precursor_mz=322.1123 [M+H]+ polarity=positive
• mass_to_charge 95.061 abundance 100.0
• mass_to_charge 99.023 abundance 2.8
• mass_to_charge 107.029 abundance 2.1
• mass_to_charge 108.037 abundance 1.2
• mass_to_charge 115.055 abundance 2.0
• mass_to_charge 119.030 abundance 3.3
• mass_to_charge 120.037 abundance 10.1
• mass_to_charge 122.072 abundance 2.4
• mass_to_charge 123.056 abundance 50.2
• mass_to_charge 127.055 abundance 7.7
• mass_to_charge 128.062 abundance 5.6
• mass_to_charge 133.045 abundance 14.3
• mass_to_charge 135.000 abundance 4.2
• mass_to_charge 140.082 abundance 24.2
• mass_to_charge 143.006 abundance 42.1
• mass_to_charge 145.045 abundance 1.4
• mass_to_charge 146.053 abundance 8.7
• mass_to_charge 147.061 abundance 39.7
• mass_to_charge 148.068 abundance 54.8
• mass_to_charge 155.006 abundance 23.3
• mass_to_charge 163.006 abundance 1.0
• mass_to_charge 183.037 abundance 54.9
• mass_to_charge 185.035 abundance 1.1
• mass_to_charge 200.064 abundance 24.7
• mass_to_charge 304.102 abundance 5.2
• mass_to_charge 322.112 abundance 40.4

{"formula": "C16H17ClFN3O", "smiles": "Cc1cc(CC(=O)NCC2(c3ccc(F)cc3Cl)CC2)n[nH]1", "name": "N-{[1-(2-chloro-4-fluorophenyl)cyclopropyl]methyl}-2-(5-methyl-1H-pyrazol-3-yl)acetamide", "instrument": "Bruker timsTOF Pro 2", "collision_energy": "20/40/60 eV combined", "ccs": "172.9"}
